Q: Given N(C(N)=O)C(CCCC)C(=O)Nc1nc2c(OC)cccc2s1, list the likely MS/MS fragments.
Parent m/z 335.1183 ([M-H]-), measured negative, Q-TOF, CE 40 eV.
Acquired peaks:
292.1122 <29%> C14H18N3O2S-; 277.0889 <36%>; 234.0342 <67%> C10H8N3O2S-; 233.0745 <46%> C12H13N2OS-; 220.0180 <34%>; 190.9920 <50%> C8H3N2O2S-; 179.0284 <66%> C8H7N2OS-; 178.0197 <17%> C8H6N2OS-; 164.0062 <100%> C7H4N2OS-; 154.0336 <41%>; 148.9940 <18%>; 139.0095 <55%>
Ion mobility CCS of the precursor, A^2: 184.7
